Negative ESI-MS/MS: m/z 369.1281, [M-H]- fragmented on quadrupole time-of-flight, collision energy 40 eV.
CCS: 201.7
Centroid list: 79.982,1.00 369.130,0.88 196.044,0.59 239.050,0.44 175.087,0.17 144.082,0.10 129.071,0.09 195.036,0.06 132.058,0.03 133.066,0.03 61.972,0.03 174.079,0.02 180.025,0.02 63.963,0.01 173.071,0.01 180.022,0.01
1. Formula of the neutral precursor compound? C20H22N2O3S
2. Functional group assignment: amide; sulfonamide; benzene ring
3. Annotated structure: Cc1cccc2c1CCC2NC(=O)c1cc2c(c(S(N)(=O)=O)c1)CCC2
